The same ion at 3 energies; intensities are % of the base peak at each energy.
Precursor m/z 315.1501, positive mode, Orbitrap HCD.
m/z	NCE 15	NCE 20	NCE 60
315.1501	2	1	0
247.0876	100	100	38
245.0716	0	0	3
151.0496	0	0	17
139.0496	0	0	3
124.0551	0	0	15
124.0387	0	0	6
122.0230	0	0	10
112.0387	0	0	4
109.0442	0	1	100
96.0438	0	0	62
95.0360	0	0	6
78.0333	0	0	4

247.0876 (C13H12FN2O2+) is most intense at low collision energy but is overtaken by 109.0442 (C7H6F+) at high collision energy.
1. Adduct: [M+H]+
2. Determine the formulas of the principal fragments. 247.0876 C13H12FN2O2+; 151.0496 C7H7N2O2+; 124.0551 C7H7FN+; 122.0230 C6H4NO2+; 109.0442 C7H6F+; 96.0438 C5H6NO+
3. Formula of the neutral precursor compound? C18H19FN2O2
4. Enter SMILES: C1CCCC1Oc1cc(C(=O)NCc2ccc(F)cc2)ccn1
